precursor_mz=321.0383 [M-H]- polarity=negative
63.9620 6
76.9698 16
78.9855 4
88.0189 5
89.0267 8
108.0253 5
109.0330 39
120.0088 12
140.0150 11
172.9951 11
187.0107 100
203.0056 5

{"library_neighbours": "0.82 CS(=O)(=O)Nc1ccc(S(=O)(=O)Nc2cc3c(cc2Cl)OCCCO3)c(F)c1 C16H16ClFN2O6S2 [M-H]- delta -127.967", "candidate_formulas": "C11H15FN2O4S2 (-0.5 ppm), C11H10ClF3N4O2 (+3.5 ppm), C13H16ClFO4S (+4.3 ppm); 51 CHNOPSFCl formulas within 5 ppm", "formula": "C11H15FN2O4S2", "fragments": "108.0253 C6H3FN-, 89.0267 C6H3N-, 88.0189 C6H2N-, 76.9698 CHO2S-, 63.9620 O2S-", "groups": "aniline nitrogen; sulfonamide; benzene ring; pyrrolidine; aryl fluoride", "smiles": "CS(=O)(=O)Nc1ccc(S(=O)(=O)N2CCCC2)c(F)c1", "instrument": "Orbitrap ID-X", "collision_energy": "NCE 60"}
